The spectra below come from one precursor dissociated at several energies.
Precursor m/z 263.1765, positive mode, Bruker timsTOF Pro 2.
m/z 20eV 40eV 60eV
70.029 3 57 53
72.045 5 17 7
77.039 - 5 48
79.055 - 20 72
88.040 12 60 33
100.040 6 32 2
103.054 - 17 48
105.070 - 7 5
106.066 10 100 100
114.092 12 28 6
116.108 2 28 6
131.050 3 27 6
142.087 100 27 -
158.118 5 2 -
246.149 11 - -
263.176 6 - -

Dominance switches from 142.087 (C7H12NO2+) to 106.066 (C7H8N+) across the collision energy range.
Adduct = [M+H]+
Fragments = 246.149 C15H20NO2+, 142.087 C7H12NO2+, 131.050 C9H7O+, 116.108 C6H14NO+, 114.092 C6H12NO+, 106.066 C7H8N+, 103.054 C8H7+, 100.040 C4H6NO2+
Formula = C15H22N2O2
Smiles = CCC1COCCN1C(=O)CC(N)c1ccccc1
Name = 3-amino-1-(3-ethylmorpholin-4-yl)-3-phenylpropan-1-one
